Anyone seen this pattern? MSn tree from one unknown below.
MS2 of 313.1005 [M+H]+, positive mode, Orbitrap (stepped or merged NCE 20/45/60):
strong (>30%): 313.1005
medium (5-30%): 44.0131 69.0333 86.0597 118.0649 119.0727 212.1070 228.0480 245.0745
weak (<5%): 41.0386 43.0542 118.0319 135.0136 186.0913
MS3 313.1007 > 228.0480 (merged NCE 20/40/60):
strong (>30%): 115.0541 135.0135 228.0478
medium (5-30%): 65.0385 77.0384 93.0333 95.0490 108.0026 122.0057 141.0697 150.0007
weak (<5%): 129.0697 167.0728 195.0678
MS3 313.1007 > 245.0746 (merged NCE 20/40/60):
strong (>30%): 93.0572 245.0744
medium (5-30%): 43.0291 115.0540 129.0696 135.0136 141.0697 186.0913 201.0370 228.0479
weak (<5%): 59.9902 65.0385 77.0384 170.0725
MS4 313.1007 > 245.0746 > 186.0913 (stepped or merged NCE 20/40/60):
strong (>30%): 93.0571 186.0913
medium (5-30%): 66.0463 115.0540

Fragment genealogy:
C17H17N2O2S+ -(C4H7NO)-> C13H10NOS+
C17H17N2O2S+ -(C4H4O)-> C13H13N2OS+ -(CHNS)-> C12H12NO+
formula: C17H16N2O2S
smiles: CC1CC(=O)NC(=S)N1c1ccc(Oc2ccccc2)cc1
